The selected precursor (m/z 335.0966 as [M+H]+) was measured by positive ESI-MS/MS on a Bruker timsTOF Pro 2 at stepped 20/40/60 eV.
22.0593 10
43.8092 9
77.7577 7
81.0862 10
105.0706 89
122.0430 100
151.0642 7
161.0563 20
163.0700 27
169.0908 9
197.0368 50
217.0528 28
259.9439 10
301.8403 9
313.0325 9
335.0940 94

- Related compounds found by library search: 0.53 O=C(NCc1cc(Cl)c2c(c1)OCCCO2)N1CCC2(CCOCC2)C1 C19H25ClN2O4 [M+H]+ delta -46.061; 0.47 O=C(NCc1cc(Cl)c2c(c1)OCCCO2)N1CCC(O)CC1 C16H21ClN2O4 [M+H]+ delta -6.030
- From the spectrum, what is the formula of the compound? C14H17ClF2N2O3
- What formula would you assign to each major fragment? 197.0368 C10H10ClO2+; 122.0430 C4H6F2NO+
- Identify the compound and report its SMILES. CN(CC(F)F)C(=O)NCCc1cc(Cl)c2c(c1)OCCO2
